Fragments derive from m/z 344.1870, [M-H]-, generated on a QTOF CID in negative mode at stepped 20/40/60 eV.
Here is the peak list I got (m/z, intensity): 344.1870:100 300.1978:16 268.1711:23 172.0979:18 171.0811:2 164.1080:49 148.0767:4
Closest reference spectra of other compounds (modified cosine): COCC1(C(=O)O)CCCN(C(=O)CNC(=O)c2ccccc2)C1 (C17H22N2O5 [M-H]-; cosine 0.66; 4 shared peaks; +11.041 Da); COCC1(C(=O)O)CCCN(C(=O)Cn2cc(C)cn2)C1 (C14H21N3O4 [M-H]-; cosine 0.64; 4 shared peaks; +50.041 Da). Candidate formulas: C20H27NO4 (+0.8 ppm), C21H23N5 (-3.1 ppm), C14H29F2NO6 (-5.8 ppm), C20H28ClN3 (-8.4 ppm), C15H25F2N5O2 (-9.7 ppm); 29 CHNOPSFCl formulas within 10 ppm. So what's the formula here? C20H27NO4. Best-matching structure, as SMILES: COCC1(C(=O)O)CCCN(C(=O)CC2CC(c3ccccc3)C2)C1.
